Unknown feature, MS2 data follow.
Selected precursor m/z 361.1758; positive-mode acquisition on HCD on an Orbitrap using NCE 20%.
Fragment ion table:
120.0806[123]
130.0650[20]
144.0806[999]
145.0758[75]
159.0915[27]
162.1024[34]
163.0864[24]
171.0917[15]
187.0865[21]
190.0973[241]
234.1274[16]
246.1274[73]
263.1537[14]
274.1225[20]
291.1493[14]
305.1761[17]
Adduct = [M+H]+
Formula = C20H20N6O
Smiles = O=C(NCCc1c[nH]c2ccccc12)C(Cn1cnnn1)c1ccccc1
